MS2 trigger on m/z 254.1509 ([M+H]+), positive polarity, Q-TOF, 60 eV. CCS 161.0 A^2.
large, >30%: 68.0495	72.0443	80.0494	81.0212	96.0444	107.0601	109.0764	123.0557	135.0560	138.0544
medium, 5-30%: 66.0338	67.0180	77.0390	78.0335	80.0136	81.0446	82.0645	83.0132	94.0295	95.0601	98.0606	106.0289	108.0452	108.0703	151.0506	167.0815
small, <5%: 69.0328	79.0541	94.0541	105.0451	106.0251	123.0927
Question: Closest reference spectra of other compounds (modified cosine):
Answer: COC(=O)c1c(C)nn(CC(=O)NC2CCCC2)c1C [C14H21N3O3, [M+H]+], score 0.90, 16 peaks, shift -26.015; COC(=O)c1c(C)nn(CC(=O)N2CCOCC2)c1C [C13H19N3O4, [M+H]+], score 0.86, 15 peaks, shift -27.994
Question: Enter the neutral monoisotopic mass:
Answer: 253.1426
Question: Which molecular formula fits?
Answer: C12H19N3O3
Question: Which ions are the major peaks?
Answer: 138.0544 C7H8NO2+, 135.0560 C7H7N2O+, 123.0557 C6H7N2O+, 80.0494 C5H6N+, 72.0443 C3H6NO+
Question: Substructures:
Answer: ester, amide, methoxy, pyrazole
Question: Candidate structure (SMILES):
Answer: COC(=O)c1c(C)nn(CC(=O)NC(C)C)c1C
Question: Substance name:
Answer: methyl 3,5-dimethyl-1-{[(propan-2-yl)carbamoyl]methyl}-1H-pyrazole-4-carboxylate
